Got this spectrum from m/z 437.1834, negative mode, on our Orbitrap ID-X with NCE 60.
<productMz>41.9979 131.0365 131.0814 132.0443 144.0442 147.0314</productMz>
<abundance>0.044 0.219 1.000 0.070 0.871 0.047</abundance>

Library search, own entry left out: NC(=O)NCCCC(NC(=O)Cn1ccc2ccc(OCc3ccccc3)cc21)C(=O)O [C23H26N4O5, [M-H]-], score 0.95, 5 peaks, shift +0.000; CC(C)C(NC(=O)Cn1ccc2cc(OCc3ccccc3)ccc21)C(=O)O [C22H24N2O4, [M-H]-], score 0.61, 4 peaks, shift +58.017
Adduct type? [M-H]-
Formula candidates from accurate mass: C23H26N4O5 (+0.8 ppm), C16H28F6N4OS (+4.3 ppm), C12H28F2N6O9 (+4.8 ppm); 89 CHNOPSFCl formulas within 5 ppm
Q: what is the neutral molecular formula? C23H26N4O5
Identify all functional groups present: carboxylic acid, amide, urea, benzene ring, indole
Candidate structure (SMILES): NC(=O)NCCCC(NC(=O)Cn1ccc2cc(OCc3ccccc3)ccc21)C(=O)O
Which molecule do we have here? EiM08-11065
